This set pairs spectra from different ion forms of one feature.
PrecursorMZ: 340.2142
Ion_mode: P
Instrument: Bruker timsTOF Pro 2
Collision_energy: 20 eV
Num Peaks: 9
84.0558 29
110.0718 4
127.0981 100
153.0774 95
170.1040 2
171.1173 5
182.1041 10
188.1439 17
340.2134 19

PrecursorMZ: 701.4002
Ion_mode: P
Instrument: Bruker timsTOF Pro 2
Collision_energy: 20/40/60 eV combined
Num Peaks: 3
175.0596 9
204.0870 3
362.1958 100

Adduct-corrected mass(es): 339.2069 from 340.2142 as [M+H]+, 339.2055 from 701.4002 as [2M+Na]+.
Provide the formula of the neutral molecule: C19H25N5O. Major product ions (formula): from the [2M+Na]+ precursor, 362.1958 C19H25N5NaO+, 204.0870 C9H10N5O+, 175.0596 C6H8N4NaO+. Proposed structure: CC(NC(=O)N1CC2CCCCC21c1ccccc1)c1nncn1C.
